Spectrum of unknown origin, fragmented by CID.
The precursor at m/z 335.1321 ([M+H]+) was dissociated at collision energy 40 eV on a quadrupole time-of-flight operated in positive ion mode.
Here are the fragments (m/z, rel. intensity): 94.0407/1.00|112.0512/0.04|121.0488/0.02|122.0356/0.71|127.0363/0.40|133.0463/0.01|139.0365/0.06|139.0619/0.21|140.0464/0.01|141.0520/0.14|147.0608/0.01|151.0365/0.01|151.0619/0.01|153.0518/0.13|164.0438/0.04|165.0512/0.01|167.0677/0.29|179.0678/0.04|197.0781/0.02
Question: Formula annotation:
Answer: C16H16F2N4O2
Question: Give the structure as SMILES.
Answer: N(C(=O)c1nccnc1N)C1(c2ccc(F)cc2F)CCOCC1
Question: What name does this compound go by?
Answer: 3-amino-N-[4-(2,4-difluorophenyl)oxan-4-yl]pyrazine-2-carboxamide
